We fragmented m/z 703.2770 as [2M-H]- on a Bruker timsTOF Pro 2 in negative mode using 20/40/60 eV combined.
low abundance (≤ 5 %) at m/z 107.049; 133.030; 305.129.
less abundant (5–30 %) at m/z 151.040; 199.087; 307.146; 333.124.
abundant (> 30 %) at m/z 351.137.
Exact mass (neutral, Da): 352.1423. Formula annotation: C20H20N2O4. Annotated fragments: 351.137 C20H19N2O4-, 333.124 C20H17N2O3-, 307.146 C19H19N2O2-, 199.087 C12H11N2O-, 151.040 C8H7O3-. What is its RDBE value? 12. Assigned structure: Cc1cc(NC(=O)C2CC=CCC2C(=O)O)ccc1Oc1cccnc1.
